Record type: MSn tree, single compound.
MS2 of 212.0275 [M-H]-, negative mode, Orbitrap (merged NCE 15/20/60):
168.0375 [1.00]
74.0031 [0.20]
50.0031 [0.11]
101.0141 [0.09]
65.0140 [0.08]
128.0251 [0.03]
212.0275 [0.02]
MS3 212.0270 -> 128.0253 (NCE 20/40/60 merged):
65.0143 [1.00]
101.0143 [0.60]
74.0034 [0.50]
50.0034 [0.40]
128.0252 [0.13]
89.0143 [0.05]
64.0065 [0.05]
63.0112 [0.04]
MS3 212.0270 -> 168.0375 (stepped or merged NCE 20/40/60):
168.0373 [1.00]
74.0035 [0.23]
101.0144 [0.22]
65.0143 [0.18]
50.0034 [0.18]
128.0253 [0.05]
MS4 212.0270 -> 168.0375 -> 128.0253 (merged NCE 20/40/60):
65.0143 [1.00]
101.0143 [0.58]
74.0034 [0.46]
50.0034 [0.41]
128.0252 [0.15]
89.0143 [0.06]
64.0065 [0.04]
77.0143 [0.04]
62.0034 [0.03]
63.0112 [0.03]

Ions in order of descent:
C8H4F2N3O2- -(CH2F2O2)-> C7H2N3-
C8H4F2N3O2- -(CO2)-> C7H4F2N3- -(F2H2)-> C7H2N3-
Formula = C8H5F2N3O2
Name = 5-(DIFLUOROMETHYL)PYRAZOLO[1,5-A]PYRIMIDINE-2-CARBOXYLIC ACID
Smiles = O=C(O)c1cc2nc(C(F)F)ccn2n1
